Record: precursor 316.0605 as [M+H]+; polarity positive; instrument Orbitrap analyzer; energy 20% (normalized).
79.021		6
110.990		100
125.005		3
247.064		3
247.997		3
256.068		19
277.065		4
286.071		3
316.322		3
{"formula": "C14H12F3NO2S", "fragments": "110.990 C5H3OS+", "smiles": "CCOc1ccc(C(F)(F)F)cc1NC(=O)c1cccs1", "name": "N-[2-ethoxy-5-(trifluoromethyl)phenyl]thiophene-2-carboxamide"}
